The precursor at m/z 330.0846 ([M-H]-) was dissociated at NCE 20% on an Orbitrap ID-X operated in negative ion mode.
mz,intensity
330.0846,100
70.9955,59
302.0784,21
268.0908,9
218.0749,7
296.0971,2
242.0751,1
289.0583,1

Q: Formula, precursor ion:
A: C15H16N5S2-
Q: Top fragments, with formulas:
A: 218.0749 C11H12N3S-
Q: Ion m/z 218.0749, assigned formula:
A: C11H12N3S-
Q: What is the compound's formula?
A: C15H17N5S2
Q: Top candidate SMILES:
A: Cc1nnsc1CNc1ncnc2sc3c(c12)CCC(C)C3
